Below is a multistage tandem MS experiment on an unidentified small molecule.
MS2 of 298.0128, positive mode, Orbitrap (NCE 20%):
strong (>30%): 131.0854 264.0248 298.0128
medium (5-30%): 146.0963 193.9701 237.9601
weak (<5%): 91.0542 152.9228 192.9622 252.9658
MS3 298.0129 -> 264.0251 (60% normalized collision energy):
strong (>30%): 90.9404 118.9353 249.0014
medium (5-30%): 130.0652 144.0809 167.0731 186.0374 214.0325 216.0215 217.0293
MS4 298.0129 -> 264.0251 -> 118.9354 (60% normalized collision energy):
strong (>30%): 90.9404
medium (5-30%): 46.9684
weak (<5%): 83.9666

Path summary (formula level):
C13H13ClNOS2+ -(H2S)-> C13H11ClNOS+
ADDUCT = [M+H]+
FORMULA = C13H12ClNOS2
SMILES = CC1c2ccccc2CCN1c1ssc(=O)c1Cl
